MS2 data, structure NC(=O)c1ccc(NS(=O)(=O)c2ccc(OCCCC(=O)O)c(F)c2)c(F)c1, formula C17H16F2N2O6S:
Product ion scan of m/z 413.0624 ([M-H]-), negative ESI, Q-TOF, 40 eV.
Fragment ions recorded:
<peaks>
moz 108.0256 int 4
moz 110.0175 int 25
moz 111.0250 int 24
moz 126.0123 int 68
moz 132.0328 int 9
moz 151.0315 int 12
moz 152.0393 int 100
moz 173.9796 int 72
moz 199.0447 int 3
moz 216.0008 int 6
moz 242.0498 int 4
moz 243.0575 int 2
moz 259.0522 int 3
moz 262.0565 int 2
moz 263.0642 int 5
moz 327.0263 int 36
</peaks>
Collision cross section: 178.8
